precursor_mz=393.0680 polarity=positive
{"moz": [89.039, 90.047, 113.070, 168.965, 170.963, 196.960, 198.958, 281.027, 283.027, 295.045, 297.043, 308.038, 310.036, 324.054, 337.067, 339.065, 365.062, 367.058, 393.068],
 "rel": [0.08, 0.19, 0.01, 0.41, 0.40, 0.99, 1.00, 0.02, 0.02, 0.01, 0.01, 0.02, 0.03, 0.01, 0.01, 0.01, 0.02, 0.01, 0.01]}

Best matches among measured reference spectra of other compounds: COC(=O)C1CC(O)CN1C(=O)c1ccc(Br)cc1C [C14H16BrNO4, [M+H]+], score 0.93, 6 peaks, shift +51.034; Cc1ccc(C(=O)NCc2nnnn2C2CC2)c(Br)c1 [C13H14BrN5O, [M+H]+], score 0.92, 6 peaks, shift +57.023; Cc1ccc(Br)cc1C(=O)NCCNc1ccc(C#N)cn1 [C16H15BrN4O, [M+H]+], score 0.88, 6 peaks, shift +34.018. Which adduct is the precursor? [M+H]+. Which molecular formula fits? C15H17BrN6O2. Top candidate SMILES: Cc1cc(Br)ccc1C(=O)N1CCN(C(=O)Cn2cnnn2)CC1. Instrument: Bruker timsTOF Pro 2. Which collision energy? stepped 20/40/60 eV. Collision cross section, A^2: 181.1.
